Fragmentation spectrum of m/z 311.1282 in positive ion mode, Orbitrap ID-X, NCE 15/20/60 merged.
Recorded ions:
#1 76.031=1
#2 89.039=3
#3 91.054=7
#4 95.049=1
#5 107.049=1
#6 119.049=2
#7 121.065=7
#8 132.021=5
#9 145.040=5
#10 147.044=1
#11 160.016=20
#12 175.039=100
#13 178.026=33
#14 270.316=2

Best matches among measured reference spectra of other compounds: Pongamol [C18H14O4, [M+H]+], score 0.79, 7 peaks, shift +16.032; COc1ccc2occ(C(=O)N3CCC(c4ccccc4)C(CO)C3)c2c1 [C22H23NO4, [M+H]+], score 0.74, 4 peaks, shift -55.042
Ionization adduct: [M+H]+
Which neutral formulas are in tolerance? C11H20ClFN4O3 (+0.4 ppm), C19H18O4 (+1.3 ppm), C10H12F2N10 (-1.7 ppm), C14H19ClN4O2 (+4.1 ppm), C13H19N4O3P (+4.7 ppm); 19 CHNOPSFCl formulas within 5 ppm
Which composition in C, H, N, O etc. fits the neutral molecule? C19H18O4
Ion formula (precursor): C19H19O4+
What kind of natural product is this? Shikimates and Phenylpropanoids > Flavonoids > Chalcones
functional_groups: ketone; methoxy; benzene ring; furan
Which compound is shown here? Ovalitenin B
Please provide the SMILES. COc1c(C(=O)CC(OC)c2ccccc2)ccc2occc12
Q: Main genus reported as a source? Pongamia
